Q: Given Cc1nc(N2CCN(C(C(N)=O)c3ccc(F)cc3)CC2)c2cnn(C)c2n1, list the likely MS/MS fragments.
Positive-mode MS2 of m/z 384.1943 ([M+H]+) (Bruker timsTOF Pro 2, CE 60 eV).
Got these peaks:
Dominant: 147.0673,148.0749,176.0938,177.1013 [C10H13N2O+],190.1099
Intermediate: 122.0607,124.0569 [C7H7FN+],133.0519,135.0676,136.0748,162.0830 [C11H11F+],163.0987,164.0950,178.1090 [C8H12N5+],216.1253,231.1362
